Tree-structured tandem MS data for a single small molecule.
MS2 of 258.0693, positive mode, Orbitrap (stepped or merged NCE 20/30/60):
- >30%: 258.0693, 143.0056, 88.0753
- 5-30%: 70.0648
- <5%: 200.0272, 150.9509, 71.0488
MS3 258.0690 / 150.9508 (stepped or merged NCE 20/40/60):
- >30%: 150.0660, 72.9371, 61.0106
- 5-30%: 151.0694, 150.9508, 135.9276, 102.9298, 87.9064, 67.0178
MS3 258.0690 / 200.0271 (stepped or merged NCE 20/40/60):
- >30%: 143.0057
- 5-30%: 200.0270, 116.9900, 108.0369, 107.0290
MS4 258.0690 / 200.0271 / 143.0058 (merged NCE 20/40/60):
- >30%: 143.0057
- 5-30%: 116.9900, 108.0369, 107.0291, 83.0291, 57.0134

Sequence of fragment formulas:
C12H14ClFNO2+, minus C3H6O gives C9H8ClFNO+, minus C2H3NO gives C7H5ClF+
adduct: [M+H]+
formula: C12H13ClFNO2
smiles: O=C(Cc1c(F)cccc1Cl)N1CC(CO)C1
